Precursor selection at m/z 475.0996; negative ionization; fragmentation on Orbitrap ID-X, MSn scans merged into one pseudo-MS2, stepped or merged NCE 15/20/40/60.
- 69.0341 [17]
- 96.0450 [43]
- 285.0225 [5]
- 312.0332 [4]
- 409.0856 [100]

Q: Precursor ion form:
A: [M+HCOO]-
Q: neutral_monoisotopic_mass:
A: 430.1008
Q: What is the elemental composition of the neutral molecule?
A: C21H17ClF2N4O2
Q: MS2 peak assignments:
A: 409.0856 C21H15ClFN4O2-; 96.0450 C5H6NO-; 69.0341 C4H5O-
Q: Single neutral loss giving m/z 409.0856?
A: CH3FO2
Q: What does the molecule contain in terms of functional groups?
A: amide; phenol; benzene ring; piperazine; pyrimidine; aryl fluoride; aryl chloride
Q: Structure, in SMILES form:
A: c1(O)cccc(F)c1-c1c(Cl)cc2c(N3CCN(C(=O)C=C)CC3)ncnc2c1F
